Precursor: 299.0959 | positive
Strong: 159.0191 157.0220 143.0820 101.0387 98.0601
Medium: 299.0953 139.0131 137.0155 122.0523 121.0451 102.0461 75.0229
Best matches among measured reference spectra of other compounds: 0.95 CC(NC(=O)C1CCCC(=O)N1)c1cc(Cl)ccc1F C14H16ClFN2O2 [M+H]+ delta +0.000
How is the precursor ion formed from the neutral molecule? [M+H]+
Identify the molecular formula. C14H16ClFN2O2
SMILES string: CC(NC(=O)C1CCCC(=O)N1)c1cccc(Cl)c1F
MS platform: Bruker timsTOF Pro 2
Collision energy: 20/40/60 eV combined
Collision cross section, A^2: 172.2
